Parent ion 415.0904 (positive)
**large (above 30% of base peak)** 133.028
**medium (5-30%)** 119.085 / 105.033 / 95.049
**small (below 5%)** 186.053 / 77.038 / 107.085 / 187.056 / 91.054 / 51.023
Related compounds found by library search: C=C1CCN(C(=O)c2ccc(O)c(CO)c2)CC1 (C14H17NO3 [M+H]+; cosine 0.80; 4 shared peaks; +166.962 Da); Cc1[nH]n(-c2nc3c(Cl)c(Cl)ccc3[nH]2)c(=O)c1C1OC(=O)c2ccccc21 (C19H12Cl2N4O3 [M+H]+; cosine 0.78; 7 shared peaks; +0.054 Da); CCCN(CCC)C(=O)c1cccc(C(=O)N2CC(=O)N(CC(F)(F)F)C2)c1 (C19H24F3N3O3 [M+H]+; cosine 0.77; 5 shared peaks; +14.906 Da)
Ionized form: [M+H]+
Which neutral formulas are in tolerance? C10H18F4N4O7S (-0.3 ppm), C21H13F3N2O4 (+0.9 ppm), C26H16ClFO2 (+2.0 ppm), C10H20FN8O3PS2 (+2.4 ppm); 133 CHNOPSFCl formulas within 5 ppm
Provide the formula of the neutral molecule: C21H13F3N2O4
Substructure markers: 105.033 = benzoyl; 77.038 = phenyl
Ontology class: Benzofurans / Benzofuranones
Deduced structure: C1(=O)OC(OC(=O)c2cccnc2Nc2cccc(C(F)(F)F)c2)c2ccccc21
So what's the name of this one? Talniflumate
MS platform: Orbitrap ID-X
CE: NCE 60%
